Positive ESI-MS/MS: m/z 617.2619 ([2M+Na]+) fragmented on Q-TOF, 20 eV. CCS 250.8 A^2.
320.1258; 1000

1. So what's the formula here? C18H19NO3
2. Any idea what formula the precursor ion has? C36H38N2NaO6+
3. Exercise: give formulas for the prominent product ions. 320.1258 C18H19NNaO3+
